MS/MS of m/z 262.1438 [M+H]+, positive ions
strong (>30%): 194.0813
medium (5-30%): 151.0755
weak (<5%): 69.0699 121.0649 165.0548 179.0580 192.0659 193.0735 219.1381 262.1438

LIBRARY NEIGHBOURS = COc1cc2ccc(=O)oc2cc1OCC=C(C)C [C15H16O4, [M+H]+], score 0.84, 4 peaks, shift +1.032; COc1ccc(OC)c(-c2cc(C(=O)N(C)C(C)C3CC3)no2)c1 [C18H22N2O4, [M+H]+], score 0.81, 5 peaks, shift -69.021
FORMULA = C15H19NO3
FRAGMENTS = 194.0813 C10H12NO3+, 151.0755 C9H11O2+
RDBE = 7
CLASS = Organoheterocyclic compounds > Isoindoles and derivatives > Isoindolines
NP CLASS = Alkaloids / Pseudoalkaloids / Isoindole alkaloids
SMILES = c12cc(OCC=C(C)C)c(C)c(OC)c1CNC2=O
NAME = Zinnimidine
REPORTED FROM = Alternaria porri, Alternaria cichorii
INSTRUMENT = Orbitrap ID-X
COLLISION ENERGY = 30% (normalized)
